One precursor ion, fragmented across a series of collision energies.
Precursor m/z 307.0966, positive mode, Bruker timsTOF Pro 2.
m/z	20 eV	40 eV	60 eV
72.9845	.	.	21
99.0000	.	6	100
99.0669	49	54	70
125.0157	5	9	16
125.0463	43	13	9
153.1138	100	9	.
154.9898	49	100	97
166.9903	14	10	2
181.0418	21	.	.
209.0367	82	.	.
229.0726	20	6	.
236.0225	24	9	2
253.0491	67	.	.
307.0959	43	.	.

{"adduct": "[M+H]+", "formula": "C14H15ClN4O2", "smiles": "Cn1cnnc1NC(=O)c1c(Cl)cccc1OCC1CC1"}
